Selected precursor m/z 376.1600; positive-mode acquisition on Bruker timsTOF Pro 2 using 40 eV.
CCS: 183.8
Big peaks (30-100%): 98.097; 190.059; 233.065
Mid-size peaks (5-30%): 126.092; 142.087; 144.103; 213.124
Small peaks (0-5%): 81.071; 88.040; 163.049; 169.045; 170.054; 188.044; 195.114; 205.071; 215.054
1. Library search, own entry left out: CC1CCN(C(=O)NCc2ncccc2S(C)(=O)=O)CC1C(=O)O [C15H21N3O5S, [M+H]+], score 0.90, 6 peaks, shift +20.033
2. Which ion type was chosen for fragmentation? [M+H]+
3. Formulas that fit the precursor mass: C18H28ClFNO2P (-0.8 ppm), C15H20F3N5O3 (+2.4 ppm), C14H25ClF3N3O3 (-2.5 ppm), C10H23F2N7O4S (+7.2 ppm); 83 CHNOPSFCl formulas within 10 ppm
4. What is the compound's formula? C15H20F3N5O3
5. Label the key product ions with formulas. 233.065 C8H8F3N4O+, 213.124 C10H17N2O3+, 190.059 C7H7F3N3+, 144.103 C7H14NO2+, 142.087 C7H12NO2+, 126.092 C7H12NO+, 98.097 C6H12N+, 81.071 C6H9+
6. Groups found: carboxylic acid; urea; piperidine; pyrimidine; trifluoromethyl
7. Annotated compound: 5-methyl-1-[(2-{[4-(trifluoromethyl)pyrimidin-2-yl]amino}ethyl)carbamoyl]piperidine-3-carboxylic acid
8. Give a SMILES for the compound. CC1CC(C(=O)O)CN(C(=O)NCCNc2nccc(C(F)(F)F)n2)C1
